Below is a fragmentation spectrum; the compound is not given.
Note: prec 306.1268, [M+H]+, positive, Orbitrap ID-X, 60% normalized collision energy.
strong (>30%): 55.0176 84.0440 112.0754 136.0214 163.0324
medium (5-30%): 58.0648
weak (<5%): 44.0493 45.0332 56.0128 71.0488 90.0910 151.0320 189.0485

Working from [M+H]+: M = 306.1268 - 1.0073 = 305.1195 Da.
The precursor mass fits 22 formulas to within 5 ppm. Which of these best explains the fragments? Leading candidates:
C14H21ClFNO3 +0.4 ppm, 89%
C15H19N3O2S -0.9 ppm, 100%
C8H16FN9OS +4.2 ppm, 100%
Tie-break: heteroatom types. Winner C15H19N3O2S (-0.9 ppm, RDBE 8); runner-up C8H16FN9OS needs more element kinds.
Which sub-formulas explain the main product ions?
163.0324 C8H7N2S+, loss of C7H13NO2
136.0214 C7H6NS+, loss of C8H14N2O2
112.0754 C6H10NO+, loss of C9H10N2OS
84.0440 C4H6NO+, loss of C11H14N2OS
55.0176 C3H3O+, loss of C12H17N3OS
Confirmed: C(CCOC)NC(=O)C1CN(c2nc3ccccc3s2)C1 (C15H19N3O2S).
